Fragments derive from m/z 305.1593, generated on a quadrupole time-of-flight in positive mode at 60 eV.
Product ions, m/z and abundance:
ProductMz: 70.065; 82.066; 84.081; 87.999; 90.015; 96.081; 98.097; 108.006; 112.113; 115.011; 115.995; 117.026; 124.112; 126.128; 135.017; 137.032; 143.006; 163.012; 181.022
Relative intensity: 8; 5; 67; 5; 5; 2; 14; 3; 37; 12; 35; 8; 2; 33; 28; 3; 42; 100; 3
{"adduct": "[M+H]+", "formula": "C13H19F3N4O", "smiles": "CCCN1CCCC1CNC(=O)c1nc[nH]c1C(F)(F)F"}
